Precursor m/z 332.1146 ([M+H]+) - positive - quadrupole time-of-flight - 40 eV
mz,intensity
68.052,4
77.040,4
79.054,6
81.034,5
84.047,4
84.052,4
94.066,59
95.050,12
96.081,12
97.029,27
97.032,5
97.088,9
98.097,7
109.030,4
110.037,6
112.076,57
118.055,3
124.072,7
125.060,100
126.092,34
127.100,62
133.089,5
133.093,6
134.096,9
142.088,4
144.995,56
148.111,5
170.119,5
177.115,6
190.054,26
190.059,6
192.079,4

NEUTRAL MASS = 331.1090
FORMULA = C14H21NO6S
FRAGMENTS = 144.995 C5H5O3S+, 127.100 C7H13NO+, 125.060 C7H9O2+, 112.076 C6H10NO+, 94.066 C6H8N+
GROUPS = ester; methoxy; sulfonamide; piperidine; furan
SMILES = COCC1(C(=O)OC)CCCCN1S(=O)(=O)c1ccc(C)o1
